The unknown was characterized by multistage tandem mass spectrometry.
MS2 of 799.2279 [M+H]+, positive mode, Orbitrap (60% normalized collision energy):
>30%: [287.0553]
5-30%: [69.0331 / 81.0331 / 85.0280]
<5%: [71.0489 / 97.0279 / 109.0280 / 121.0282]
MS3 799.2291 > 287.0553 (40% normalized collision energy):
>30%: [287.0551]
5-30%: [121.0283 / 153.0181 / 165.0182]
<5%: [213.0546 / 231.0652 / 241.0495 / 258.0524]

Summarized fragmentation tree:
C35H43O21+ -(C20H32O15)-> C15H11O6+
Q: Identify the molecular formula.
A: C35H42O21
Q: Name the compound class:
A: Flavonoid glycosides
Q: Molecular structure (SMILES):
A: CC(=O)OCC1OC(Oc2c(-c3ccc(O)cc3)oc3cc(OC4OC(CO)C(O)C(O)C4O)cc(O)c3c2=O)C(OC2OC(C)C(O)C(O)C2O)C(O)C1O
